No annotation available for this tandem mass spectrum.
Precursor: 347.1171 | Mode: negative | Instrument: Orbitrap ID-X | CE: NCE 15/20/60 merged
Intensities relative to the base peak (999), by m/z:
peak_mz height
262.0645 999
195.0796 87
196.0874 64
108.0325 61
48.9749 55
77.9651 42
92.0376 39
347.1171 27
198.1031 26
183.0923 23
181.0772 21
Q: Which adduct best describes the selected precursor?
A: [M-H]-
Q: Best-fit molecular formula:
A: C16H20N4O3S
Q: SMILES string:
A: Cc1cccc(Nc2ccncc2S(=O)(=O)NC(=O)NC(C)C)c1
Q: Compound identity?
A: Torasemide
